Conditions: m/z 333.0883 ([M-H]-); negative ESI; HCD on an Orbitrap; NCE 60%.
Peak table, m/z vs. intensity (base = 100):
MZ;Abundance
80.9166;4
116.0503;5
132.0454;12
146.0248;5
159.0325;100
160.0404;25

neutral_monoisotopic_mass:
334.0954
Which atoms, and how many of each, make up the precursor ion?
C19H13N2O4-
What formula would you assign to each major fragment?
160.0404 C9H6NO2-; 159.0325 C9H5NO2-; 132.0454 C8H6NO-
Fragment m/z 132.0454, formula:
C8H6NO-
If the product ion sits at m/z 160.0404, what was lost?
C10H7NO2
Neutral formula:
C19H14N2O4
What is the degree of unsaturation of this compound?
14
Class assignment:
Indolyl carboxylic acids and derivatives
Groups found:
carboxylic acid, imide, benzene ring, indole
Give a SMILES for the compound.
O=C(O)C(Cc1c[nH]c2ccccc12)N1C(=O)c2ccccc2C1=O
Chemical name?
phathalic-anhydride L-tryptophan
